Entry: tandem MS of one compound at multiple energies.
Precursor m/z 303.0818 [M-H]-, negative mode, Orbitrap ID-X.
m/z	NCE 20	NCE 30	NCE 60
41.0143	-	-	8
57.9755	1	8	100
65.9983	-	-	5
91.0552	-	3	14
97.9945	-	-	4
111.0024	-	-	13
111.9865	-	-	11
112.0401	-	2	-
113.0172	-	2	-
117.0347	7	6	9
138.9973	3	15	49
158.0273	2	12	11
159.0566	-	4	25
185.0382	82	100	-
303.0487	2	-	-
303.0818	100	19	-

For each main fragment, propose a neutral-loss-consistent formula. 185.0382 C7H9N2O2S-, 158.0273 C6H8NO2S-, 138.9973 C5H3N2OS-, 111.9865 C4H2NOS-, 111.0024 C4H3N2S-, 91.0552 C7H7-
Molecular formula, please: C15H16N2O3S
Compound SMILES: CCOC(=O)Cc1csc(NC(=O)Cc2ccccc2)n1
